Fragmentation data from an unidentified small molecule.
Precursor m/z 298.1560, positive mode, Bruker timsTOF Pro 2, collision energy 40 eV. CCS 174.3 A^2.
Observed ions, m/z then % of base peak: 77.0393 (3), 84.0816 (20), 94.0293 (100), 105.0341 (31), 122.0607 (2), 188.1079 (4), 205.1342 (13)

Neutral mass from [M+H]+: 298.1560 - 1.0073 = 297.1487 Da.
Formula: C17H19N3O2, +3.4 ppm, RDBE 10 (one of 21 candidates at 10 ppm).
Annotated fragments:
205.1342 C12H17N2O+, loss of C5H3NO
188.1079 C12H14NO+, loss of C5H6N2O
105.0341 C7H5O+, loss of C10H15N3O; benzoyl
94.0293 C5H4NO+, loss of C12H16N2O
84.0816 C5H10N+, loss of C12H10N2O2; tetrahydropyridinium (piperidine type)
Here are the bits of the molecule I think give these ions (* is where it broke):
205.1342 *N1CCC(NC(=O)c2ccccc2)CC1
188.1079 *CCC(CC*)NC(=O)c1ccccc1
105.0341 *C(=O)c1ccccc1
94.0293 *C(=O)c1cc[nH]c1
Result: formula C17H19N3O2, SMILES O=C(NC1CCN(C(=O)c2cc[nH]c2)CC1)c1ccccc1
